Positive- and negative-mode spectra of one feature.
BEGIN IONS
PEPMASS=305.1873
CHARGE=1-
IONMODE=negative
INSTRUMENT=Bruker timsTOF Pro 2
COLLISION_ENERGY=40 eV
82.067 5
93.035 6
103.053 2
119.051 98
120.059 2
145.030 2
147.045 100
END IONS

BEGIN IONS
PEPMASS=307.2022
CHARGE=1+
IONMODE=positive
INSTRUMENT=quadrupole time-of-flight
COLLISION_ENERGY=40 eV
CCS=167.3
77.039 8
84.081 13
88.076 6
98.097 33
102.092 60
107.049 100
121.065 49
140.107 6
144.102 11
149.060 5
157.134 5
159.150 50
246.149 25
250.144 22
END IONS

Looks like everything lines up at 306.1946 from 305.1873 as [M-H]-; 306.1949 from 307.2022 as [M+H]+ neutral.
1. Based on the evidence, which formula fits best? C17H26N2O3
2. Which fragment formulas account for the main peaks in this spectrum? from the [M-H]- precursor, 147.045 C9H7O2-, 119.051 C8H7O-, 93.035 C6H5O-, 82.067 C5H8N-
3. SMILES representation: CC1CN(C(=O)CCc2ccccc2O)CC(C)N1CCO
